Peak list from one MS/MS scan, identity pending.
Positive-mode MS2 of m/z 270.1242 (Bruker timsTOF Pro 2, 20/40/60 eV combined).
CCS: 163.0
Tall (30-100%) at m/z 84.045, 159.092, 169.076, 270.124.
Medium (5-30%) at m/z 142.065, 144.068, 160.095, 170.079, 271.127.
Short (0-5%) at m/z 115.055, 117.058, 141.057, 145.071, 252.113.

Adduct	[M+H]+
Formula	C15H15N3O2
Smiles	Cc1cc(NC(=O)C2CCC(=O)N2)c2ncccc2c1
